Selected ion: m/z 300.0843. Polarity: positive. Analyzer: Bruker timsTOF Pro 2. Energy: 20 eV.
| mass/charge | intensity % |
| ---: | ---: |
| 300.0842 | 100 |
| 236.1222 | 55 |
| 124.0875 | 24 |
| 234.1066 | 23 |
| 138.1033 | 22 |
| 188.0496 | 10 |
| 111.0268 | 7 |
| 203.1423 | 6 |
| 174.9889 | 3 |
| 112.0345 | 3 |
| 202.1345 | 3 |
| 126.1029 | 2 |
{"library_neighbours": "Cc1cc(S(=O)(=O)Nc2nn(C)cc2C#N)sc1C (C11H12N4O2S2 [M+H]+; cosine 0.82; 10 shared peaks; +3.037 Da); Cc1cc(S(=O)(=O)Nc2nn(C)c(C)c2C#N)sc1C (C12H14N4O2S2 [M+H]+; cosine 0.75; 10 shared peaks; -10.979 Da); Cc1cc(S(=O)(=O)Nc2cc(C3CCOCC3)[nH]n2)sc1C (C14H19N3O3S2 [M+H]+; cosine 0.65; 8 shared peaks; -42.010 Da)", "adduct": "[M+H]+", "candidate_formulas": "C12H17N3O2S2 (+2.7 ppm), C8H13F3N5O2P (+3.8 ppm), C8H15ClFN5O4 (-8.8 ppm), C7H15F2N7S2 (-9.4 ppm); 44 CHNOPSFCl formulas within 10 ppm", "formula": "C12H17N3O2S2", "fragments": "188.0496 C6H10N3O2S+, 174.9889 C6H7O2S2+, 124.0875 C6H10N3+, 112.0345 C6H8S+, 111.0268 C6H7S+", "smiles": "c1c(S(=O)(=O)Nc2cc(C(C)C)n[nH]2)sc(C)c1C"}
